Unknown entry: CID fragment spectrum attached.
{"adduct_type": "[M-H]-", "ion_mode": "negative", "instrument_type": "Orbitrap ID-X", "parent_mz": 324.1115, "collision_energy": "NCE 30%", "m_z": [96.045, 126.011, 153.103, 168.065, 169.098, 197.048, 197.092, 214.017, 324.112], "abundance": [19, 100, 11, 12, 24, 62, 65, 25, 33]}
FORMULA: C15H20ClN3O3
GROUPS: amide; alcohol; tertiary amine; benzene ring; piperidine; aryl chloride
SMILES: OC1(C(N)=O)CCN(C(C)C(=O)Nc2ccccc2Cl)CC1
NAME: 1-{1-[(2-chlorophenyl)carbamoyl]ethyl}-4-hydroxypiperidine-4-carboxamide
